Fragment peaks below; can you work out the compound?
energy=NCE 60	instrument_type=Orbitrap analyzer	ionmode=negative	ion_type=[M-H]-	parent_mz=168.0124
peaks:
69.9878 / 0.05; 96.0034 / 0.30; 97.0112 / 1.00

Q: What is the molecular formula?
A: C7H7NO2S
Q: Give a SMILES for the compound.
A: O=C(O)c1scnc1C1CC1
